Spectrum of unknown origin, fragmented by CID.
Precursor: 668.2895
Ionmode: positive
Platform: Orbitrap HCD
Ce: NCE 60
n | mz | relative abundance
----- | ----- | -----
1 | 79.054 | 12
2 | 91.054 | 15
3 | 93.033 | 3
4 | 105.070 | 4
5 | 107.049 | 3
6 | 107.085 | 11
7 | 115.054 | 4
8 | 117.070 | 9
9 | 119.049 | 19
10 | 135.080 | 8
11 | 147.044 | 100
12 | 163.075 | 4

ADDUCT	[M+NH4]+
FORMULA	C32H42O14
GROUPS	ester, phenol, alcohol, glycoside, benzene ring
SMILES	CC(=O)OCC1(O)CCC2C(COC3OC(CO)C(O)C(O)C3OC(=O)C=Cc3ccc(O)cc3)=COC(OC(=O)CC(C)C)C21
